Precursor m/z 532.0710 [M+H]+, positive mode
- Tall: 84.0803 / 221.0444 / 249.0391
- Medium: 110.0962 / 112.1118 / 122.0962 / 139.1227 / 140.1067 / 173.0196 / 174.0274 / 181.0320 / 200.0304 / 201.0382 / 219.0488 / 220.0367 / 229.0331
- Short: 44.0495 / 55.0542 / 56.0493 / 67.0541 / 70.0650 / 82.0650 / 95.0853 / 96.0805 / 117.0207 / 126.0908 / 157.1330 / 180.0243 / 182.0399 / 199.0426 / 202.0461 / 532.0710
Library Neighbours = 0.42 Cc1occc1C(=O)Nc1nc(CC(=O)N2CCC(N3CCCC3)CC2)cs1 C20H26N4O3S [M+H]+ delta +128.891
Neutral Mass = 531.0631
Formula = C21H21F3IN3O2
Precursor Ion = C21H22F3IN3O2+
Name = Cobimetinib
Smiles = O=C(c1ccc(F)c(F)c1Nc1ccc(I)cc1F)N1CC(O)(C2CCCCN2)C1
Instrument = Orbitrap ID-X, MSn scans merged into one pseudo-MS2
Collision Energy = merged NCE 20/30/40/60
